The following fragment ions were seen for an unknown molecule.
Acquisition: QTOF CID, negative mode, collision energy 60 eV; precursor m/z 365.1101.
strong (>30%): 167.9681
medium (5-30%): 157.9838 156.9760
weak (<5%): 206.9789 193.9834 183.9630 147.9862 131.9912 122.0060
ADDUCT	[M-H]-
NEUTRAL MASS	366.1169
PRECURSOR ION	C18H22ClN2O2S-
FRAGMENTS	183.9630 C7H3ClNOS-; 167.9681 C7H3ClNS-; 157.9838 C6H5ClNS-; 156.9760 C9HOS-; 131.9912 C7H2NS-
FORMULA	C18H23ClN2O2S
RDBE	8
GROUPS	amide, lactam, thioether, benzene ring, aryl chloride
SMILES	CC1CC1CN(C(=O)CC1Sc2ccc(Cl)cc2NC1=O)C(C)C
